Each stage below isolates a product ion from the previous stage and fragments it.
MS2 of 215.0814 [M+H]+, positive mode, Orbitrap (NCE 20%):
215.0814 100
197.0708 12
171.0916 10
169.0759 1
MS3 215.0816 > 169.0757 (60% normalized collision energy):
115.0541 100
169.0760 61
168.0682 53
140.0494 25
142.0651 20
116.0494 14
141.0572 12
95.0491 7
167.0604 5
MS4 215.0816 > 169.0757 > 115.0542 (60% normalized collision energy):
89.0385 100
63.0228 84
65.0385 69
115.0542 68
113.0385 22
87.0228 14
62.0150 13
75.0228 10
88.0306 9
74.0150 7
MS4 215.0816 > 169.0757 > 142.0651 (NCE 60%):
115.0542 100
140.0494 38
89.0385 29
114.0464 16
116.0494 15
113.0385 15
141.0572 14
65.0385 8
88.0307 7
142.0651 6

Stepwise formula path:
C12H11N2O2+ -(CH2O2)-> C11H9N2+ -(C2H2N2)-> C9H7+
C12H11N2O2+ -(CH2O2)-> C11H9N2+ -(CHN)-> C10H8N+
1. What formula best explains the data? C12H10N2O2
2. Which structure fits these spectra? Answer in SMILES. Nc1c(C(=O)O)ccnc1-c1ccccc1
